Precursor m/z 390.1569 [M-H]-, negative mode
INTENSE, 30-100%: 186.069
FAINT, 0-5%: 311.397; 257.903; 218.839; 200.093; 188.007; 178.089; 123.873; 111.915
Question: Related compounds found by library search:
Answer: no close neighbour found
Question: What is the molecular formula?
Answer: C21H21N5O3
Question: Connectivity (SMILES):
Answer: CCC(=O)Nc1cccc(C(=O)Nc2cc(C(N)=O)ccc2-n2cc(C)cn2)c1
Question: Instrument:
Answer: Bruker timsTOF Pro 2
Question: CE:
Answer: 60 eV
Question: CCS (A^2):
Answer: 207.2
